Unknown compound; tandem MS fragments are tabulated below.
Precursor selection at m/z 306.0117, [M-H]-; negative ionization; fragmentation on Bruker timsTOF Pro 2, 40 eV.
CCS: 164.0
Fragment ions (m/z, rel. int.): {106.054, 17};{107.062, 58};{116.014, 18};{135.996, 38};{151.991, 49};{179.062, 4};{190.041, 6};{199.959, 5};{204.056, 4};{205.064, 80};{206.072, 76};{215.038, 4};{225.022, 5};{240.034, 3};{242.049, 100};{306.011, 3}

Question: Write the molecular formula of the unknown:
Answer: C13H10ClN3O2S
Question: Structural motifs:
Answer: aniline nitrogen; nitrile; sulfonamide; benzene ring; pyridine; aryl chloride
Question: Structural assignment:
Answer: Cc1cnccc1NS(=O)(=O)c1ccc(C#N)c(Cl)c1
